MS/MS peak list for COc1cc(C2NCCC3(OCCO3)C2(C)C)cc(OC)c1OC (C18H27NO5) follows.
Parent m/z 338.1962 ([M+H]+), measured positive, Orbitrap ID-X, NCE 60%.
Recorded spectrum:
- Abundant [above 30% of base peak]: 87.0437
- Less abundant [5-30%]: 43.0177; 181.0859
- Low abundance [below 5%]: 148.0517; 162.0548; 177.0785
